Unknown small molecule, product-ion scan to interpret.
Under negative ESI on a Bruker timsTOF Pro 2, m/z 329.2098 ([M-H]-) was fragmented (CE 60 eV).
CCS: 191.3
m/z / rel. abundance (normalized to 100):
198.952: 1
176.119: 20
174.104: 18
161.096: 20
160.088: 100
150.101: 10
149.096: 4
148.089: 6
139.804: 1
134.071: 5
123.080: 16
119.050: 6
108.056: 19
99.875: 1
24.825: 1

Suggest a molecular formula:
C17H26N6O
Assigned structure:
Cc1nn(C)c(C)c1C(=O)N1CCCCC1c1n[nH]c(C(C)C)n1
